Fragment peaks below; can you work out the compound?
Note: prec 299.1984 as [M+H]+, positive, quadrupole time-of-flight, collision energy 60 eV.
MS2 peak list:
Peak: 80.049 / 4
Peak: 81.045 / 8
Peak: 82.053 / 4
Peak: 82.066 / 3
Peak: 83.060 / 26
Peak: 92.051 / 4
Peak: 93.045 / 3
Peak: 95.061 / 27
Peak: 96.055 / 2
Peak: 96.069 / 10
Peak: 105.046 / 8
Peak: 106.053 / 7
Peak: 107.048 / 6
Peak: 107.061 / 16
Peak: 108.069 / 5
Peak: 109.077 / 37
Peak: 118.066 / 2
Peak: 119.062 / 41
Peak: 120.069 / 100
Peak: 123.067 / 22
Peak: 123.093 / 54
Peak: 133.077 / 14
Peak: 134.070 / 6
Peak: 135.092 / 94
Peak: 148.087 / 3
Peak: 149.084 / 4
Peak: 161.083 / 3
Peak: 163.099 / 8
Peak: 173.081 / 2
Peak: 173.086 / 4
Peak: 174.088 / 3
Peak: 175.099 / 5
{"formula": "C16H22N6", "rdbe": "9", "groups": "pyrrolidine, imidazole, pyrimidine", "smiles": "Cn1ccnc1C1CCN(c2cc(NCC3CC3)ncn2)C1"}
